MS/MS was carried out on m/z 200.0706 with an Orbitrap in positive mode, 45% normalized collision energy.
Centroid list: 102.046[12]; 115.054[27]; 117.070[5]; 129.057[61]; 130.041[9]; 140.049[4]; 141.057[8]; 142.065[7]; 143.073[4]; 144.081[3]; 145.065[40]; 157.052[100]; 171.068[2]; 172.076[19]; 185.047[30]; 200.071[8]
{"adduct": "[M+H-H2O]+", "neutral_mass": "217.0739", "precursor_ion": "C12H10NO2+", "fragments": "185.047 C11H7NO2+; 172.076 C11H10NO+; 157.052 C10H7NO+; 143.073 C10H9N+; 142.065 C10H8N+; 141.057 C10H7N+; 140.049 C10H6N+; 129.057 C9H7N+", "neutral_losses": "CH3 (a methyl radical) to 185.047; CO (carbon monoxide) to 172.076", "formula": "C12H11NO3", "rdbe": "8", "groups": "carboxylic acid; methoxy; benzene ring", "smiles": "c1(OC)cccc(-c2c[nH]cc2C(=O)O)c1", "name": "4-(3-methoxyphenyl)-1H-pyrrole-3-carboxylic acid"}
